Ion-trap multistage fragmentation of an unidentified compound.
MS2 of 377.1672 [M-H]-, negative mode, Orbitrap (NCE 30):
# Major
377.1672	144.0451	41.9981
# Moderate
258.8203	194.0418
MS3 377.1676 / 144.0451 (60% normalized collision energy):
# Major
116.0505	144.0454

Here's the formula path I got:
C20H23F2N2O3-, minus C11H17F2NO2 gives C9H6NO-
Question: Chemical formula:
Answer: C20H24F2N2O3
Question: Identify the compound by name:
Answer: HPGDS inhibitor 2
Question: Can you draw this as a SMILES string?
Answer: CC(C)(O)C1CCC(NC(=O)c2cnc3cc(OC(F)F)ccc3c2)CC1
